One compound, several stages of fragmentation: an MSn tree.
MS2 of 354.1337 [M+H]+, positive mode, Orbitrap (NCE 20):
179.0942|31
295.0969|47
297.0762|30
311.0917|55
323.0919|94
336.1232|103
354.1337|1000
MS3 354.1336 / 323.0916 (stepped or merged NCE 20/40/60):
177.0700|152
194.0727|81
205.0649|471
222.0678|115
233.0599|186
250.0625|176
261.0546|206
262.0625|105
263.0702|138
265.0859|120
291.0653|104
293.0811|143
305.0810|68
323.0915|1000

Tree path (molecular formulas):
C20H20NO5+, minus CH5N gives C19H15O5+
{"formula": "C20H19NO5", "class": "Indanones", "np_class": "Alkaloids; Tyrosine alkaloids; Aporphine alkaloids", "smiles": "COc1cc2c(cc1O)C1(Cc3ccc4c(c3C1=O)OCO4)N(C)CC2", "name": "Parfumine", "main_family": "Papaveraceae"}
